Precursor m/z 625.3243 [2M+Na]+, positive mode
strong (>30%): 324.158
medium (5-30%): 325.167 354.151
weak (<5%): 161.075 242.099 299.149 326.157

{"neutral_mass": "301.1678", "formula": "C18H23NO3", "rdbe": "8", "instrument": "Bruker timsTOF Pro 2", "collision_energy": "60 eV", "ccs": "258.8"}
